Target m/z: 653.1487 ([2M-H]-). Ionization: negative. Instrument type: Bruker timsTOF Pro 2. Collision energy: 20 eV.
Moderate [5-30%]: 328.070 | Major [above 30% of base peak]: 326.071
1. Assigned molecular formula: C14H17NO6S
2. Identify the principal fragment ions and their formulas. 326.071 C14H16NO6S-
